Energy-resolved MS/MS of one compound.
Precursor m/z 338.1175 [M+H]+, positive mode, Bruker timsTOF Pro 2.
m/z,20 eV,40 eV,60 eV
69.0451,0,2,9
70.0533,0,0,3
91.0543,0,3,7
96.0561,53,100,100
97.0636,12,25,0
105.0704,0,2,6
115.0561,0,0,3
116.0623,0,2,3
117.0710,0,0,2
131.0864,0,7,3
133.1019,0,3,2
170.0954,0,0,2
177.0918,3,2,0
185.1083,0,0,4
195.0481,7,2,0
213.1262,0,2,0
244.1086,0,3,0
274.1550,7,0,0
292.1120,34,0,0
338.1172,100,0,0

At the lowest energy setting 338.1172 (C15H20N3O4S+) is the base peak; at the highest, 96.0561 (C4H6N3+) is.
{"fragments": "292.1120 C14H18N3O2S+, 96.0561 C4H6N3+", "formula": "C15H19N3O4S", "smiles": "Cc1cc(C)c(S(=O)(=O)Nc2cnn(C)c2)c(C)c1CC(=O)O", "name": "2-{2,4,6-trimethyl-3-[(1-methyl-1H-pyrazol-4-yl)sulfamoyl]phenyl}acetic acid"}
